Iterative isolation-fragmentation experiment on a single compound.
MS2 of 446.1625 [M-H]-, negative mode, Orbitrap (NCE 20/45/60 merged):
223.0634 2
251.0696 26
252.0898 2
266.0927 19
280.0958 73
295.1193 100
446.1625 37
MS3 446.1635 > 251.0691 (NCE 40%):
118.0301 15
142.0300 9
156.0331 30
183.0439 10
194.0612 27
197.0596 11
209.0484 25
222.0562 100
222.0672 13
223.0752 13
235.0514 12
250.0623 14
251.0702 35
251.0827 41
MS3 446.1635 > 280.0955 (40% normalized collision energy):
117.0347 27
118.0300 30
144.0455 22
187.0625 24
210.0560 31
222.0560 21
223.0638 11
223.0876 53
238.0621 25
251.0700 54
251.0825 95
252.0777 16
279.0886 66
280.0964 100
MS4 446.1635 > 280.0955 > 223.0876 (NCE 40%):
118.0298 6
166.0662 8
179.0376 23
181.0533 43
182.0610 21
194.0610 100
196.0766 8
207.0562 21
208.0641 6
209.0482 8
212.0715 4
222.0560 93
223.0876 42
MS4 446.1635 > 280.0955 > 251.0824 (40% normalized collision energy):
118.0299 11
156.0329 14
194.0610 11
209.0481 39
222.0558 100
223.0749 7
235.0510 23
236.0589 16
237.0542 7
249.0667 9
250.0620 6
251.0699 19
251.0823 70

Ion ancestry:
C24H21FN5O3- -(C10H12FN2O)-> C14H9N3O2-
C24H21FN5O3- -(C9H9FNO)-> C15H12N4O2- -(HN2)-> C15H11N2O2-
1. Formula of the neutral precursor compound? C24H22FN5O3
2. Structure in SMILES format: COc1ccc(-c2cc3nc4c(c(=O)n3[nH]2)CN(C(=O)NCc2cccc(F)c2)CC4)cc1
